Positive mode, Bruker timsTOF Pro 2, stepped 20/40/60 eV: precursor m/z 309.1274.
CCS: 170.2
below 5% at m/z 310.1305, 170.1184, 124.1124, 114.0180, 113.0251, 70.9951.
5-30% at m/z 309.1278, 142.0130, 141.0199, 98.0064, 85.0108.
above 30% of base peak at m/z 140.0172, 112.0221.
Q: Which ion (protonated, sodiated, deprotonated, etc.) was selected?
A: [M+H]+
Q: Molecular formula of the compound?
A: C15H20N2O3S
Q: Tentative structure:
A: O=C(O)C1CC2CCCCC2N1C(=O)CCc1cscn1
